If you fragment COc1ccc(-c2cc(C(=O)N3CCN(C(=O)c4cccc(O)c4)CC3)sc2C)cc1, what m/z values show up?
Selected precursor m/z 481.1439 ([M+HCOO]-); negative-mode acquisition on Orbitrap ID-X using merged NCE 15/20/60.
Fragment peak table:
strong (>30%): 188.0294 [C11H8OS-] 203.0529 [C12H11OS-] 435.1385 [C24H23N2O4S-]
medium (5-30%): 44.9977 162.0554 [C9H8NO2-] 187.0217 [C11H7OS-] 188.0709 [C11H10NO2-] 203.0817 [C11H11N2O2-] 231.0768 [C12H11N2O3-] 299.0852 [C16H15N2O2S-]
weak (<5%): 41.9981 [CNO-] 93.0340 [C6H5O-] 132.0449 [C8H6NO-] 135.0447 [C8H7O2-] 173.0476 186.0139 [C11H6OS-] 189.0369 [C11H9OS-] 205.0973 [C11H13N2O2-] 272.0751 [C15H14NO2S-]
